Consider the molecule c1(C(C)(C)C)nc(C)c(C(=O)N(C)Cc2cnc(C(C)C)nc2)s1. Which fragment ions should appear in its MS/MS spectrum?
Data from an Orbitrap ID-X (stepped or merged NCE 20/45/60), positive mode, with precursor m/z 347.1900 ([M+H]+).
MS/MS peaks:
68.049 8
70.995 10
98.006 42
110.096 6
137.107 11
154.069 32
182.064 100
347.190 87
